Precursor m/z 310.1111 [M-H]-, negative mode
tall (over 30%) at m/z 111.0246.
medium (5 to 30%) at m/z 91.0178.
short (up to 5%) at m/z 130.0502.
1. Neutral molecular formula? C15H18FNO5
2. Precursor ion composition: C15H17FNO5-
3. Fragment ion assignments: 91.0178 C6H3O-
4. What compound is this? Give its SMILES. O=C(O)C1COCCN1C(=O)CCCOc1ccc(F)cc1
5. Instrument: Bruker timsTOF Pro 2
6. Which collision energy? 60 eV
7. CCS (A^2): 172.3
